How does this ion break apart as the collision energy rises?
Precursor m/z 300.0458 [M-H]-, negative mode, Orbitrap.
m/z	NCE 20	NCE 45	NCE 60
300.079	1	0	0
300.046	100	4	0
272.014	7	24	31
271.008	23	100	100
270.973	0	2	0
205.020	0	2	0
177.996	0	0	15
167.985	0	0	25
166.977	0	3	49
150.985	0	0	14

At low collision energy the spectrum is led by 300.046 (C13H15ClNO3S-); at high energy, 271.008 (C11H10ClNO3S-) takes over.
1. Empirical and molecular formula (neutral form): C13H16ClNO3S
2. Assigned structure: CCOc1cc(C(=S)N2CCOCC2)cc(Cl)c1O
3. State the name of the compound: 2-chloro-6-ethoxy-4-(4-morpholinylcarbothioyl)phenol
